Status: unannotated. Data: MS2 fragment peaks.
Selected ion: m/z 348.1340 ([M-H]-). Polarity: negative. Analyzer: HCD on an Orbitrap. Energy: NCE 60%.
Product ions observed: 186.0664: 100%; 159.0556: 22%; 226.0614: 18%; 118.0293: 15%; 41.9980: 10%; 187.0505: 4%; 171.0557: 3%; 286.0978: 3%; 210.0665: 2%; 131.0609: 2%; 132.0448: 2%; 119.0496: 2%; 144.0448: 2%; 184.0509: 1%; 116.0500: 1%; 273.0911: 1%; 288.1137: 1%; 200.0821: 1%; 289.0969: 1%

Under [M-H]-, neutral M equals 348.1340 + 1.0073 = 349.1413 Da.
34 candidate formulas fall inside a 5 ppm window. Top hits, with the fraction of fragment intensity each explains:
C13H16FN9O2 +0.5 ppm, 99%
C14H20N7O2P -1.0 ppm, 99%
C15H20ClN7O -1.5 ppm, 97%
C20H19N3O3 -3.9 ppm, 100%
Preferred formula C20H19N3O3 -- -3.9 ppm, RDBE 13, strongest fragment support.
Fragment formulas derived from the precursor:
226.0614 C12H8N3O2-, loss of C8H10O
186.0664 C10H8N3O-, loss of C10H10O2
171.0557 C10H7N2O-, loss of C10H11NO2
41.9980 CNO-, loss of C19H18N2O2; cyanate
Result: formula C20H19N3O3, SMILES COc1ccccc1CCC(=O)Nc1cnc(-c2cccc(O)c2)nc1
